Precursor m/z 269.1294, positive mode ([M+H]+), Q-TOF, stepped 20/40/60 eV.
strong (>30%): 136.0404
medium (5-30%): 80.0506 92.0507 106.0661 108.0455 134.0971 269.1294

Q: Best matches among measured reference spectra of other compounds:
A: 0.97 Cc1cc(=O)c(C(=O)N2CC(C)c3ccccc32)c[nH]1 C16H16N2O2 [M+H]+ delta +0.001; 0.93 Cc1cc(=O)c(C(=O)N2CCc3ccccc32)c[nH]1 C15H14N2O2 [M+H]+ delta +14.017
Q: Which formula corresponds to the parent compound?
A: C16H16N2O2
Q: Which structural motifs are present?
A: amide; benzene ring; pyridine
Q: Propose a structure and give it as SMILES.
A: c1(=O)cc(C)[nH]cc1C(=O)N1CCCc2ccccc21
